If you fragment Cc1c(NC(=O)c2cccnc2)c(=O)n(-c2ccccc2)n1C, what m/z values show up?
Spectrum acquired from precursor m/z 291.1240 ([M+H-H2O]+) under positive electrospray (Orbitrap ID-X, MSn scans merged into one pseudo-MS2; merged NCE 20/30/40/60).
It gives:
[291.1235,1.00]; [192.0544,0.23]; [159.0549,0.22]; [131.0601,0.20]; [106.0283,0.73]; [96.0437,0.24];
[78.0336,0.82]; [51.0229,0.72]
